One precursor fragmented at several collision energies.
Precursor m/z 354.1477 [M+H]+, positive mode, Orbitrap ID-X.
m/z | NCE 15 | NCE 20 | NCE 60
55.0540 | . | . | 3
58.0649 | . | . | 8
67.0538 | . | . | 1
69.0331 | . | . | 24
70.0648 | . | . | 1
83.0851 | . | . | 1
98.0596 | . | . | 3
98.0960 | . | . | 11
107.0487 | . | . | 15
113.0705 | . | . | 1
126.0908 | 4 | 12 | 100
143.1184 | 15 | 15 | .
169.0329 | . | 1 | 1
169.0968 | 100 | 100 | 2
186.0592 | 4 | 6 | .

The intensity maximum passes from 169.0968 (C8H13N2O2+) at low energy to 126.0908 (C7H12NO+) at high energy.
Formula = C16H23N3O4S
Smiles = C1CC(=O)N(CC(C)NC(=O)NCc2ccc(S(C)(=O)=O)cc2)C1
